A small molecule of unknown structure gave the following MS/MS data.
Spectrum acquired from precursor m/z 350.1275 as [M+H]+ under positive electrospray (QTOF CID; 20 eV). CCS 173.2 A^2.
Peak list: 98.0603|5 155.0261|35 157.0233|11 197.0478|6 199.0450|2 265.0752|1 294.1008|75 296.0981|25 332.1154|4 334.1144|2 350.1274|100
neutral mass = 349.1193
formula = C17H20ClN3O3
groups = amide; methoxy; benzene ring; pyrrolidine; aryl chloride
smiles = CCC(=O)N1CCC(c2nc(Cc3cc(Cl)ccc3OC)no2)C1
